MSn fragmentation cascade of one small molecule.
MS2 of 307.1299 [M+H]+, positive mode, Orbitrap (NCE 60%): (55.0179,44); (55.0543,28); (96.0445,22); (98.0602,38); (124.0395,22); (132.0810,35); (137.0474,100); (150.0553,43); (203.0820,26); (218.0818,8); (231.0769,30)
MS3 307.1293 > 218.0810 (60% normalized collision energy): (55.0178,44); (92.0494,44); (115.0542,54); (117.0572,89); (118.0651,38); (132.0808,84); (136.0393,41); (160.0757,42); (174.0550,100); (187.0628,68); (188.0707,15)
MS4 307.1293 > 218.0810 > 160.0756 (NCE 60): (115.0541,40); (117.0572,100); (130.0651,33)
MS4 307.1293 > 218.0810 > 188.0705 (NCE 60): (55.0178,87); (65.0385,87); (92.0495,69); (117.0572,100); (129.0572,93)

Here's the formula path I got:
C15H19N2O5+ -(C3H7NO2)-> C12H12NO3+ -(C2H2O2)-> C10H10NO+
C15H19N2O5+ -(C3H7NO2)-> C12H12NO3+ -(CH2O)-> C11H10NO2+
Formula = C15H18N2O5
Smiles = C1C(=O)N(c2ccc3c(c2)OCO3)CC1CNC(=O)OCC
